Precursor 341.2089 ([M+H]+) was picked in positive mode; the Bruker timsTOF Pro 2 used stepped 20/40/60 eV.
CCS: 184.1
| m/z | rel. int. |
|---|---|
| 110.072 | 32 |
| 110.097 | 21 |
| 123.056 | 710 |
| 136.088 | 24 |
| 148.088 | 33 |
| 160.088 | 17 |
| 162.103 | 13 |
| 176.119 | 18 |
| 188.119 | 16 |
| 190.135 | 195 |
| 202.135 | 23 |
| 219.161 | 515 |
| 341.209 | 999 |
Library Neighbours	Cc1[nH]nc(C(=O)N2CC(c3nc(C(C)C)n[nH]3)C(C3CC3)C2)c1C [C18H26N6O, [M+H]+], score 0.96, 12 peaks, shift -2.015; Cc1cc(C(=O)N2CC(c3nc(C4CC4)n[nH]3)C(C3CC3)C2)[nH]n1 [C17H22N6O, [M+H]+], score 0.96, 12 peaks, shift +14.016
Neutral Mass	340.2012
Formula	C18H24N6O
Precursor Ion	C18H25N6O+
Rdbe	10
Smiles	Cc1[nH]nc(C(=O)N2CC(c3nc(C4CC4)n[nH]3)C(C3CC3)C2)c1C
